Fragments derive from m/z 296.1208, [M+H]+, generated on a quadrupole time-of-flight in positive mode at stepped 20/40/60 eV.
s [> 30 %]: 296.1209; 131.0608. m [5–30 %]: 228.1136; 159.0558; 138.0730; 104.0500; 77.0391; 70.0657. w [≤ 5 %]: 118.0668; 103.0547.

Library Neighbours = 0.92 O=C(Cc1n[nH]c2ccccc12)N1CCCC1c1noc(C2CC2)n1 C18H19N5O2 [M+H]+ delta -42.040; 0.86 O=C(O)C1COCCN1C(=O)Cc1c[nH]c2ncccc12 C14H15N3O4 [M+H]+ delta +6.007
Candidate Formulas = C14H15F2N3O2 (+1.0 ppm), C11H16F3N3O3 (-2.9 ppm), C8H18ClN7O3 (-8.3 ppm), C13H23Cl2NO2 (+10.0 ppm); 28 CHNOPSFCl formulas within 10 ppm
Formula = C14H15F2N3O2
Fragments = 138.0730 C5H10F2NO+; 131.0608 C8H7N2+; 70.0657 C4H8N+
Smiles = O=C(Cc1n[nH]c2ccccc12)N1CCC(OC(F)F)C1
